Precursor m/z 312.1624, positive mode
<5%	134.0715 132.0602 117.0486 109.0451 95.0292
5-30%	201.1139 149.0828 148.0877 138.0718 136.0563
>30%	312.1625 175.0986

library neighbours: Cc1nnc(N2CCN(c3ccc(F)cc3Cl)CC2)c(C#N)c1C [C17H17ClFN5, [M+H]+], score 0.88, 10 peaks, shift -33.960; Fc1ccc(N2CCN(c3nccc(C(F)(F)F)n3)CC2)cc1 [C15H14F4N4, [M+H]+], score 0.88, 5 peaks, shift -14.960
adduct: [M+H]+
neutral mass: 311.1546
candidate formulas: C17H18FN5 (+1.6 ppm), C9H22FN7O2S (+3.7 ppm), C13H26FNO4S (-4.9 ppm), C11H20F3N5O2 (-5.7 ppm), C11H23ClFN5O2 (+8.7 ppm); 25 CHNOPSFCl formulas within 10 ppm
formula: C17H18FN5
fragments: 201.1139 C11H13N4+, 175.0986 C9H11N4+, 149.0828 C7H9N4+, 148.0877 C8H10N3+, 138.0718 C8H9FN+, 136.0563 C8H7FN+, 134.0715 C7H8N3+, 109.0451 C7H6F+
diagnostic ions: 109.0451 = fluorobenzyl
name: 3-[4-(4-fluorophenyl)piperazin-1-yl]-5,6-dimethylpyridazine-4-carbonitrile
smiles: Cc1nnc(N2CCN(c3ccc(F)cc3)CC2)c(C#N)c1C
instrument: Bruker timsTOF Pro 2
collision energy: stepped 20/40/60 eV
ccs: 175.0
